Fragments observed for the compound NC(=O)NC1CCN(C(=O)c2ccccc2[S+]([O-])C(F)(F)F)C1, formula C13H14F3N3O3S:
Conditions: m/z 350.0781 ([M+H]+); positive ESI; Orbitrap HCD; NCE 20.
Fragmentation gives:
+ (0-5%): 151.993; 238.077; 307.073
++ (5-30%): 281.084; 333.052
+++ (30-100%): 220.988
